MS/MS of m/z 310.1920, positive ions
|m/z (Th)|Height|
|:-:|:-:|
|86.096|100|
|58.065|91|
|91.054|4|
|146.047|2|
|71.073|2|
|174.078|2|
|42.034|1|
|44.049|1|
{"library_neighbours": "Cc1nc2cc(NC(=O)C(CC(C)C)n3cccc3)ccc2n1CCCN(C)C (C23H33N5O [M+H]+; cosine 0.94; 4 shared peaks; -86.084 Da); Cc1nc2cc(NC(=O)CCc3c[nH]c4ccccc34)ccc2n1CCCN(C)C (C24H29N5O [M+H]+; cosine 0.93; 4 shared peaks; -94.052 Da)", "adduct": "[M+H]+", "formula": "C19H23N3O", "precursor_ion": "C19H24N3O+", "fragments": "91.054 C7H7+, 86.096 C5H12N+, 58.065 C3H8N+", "class": "Indazoles", "smiles": "CN(C)CCCOc1nn(Cc2ccccc2)c2ccccc12", "name": "Benzydamine", "instrument": "Orbitrap ID-X", "collision_energy": "NCE 60"}
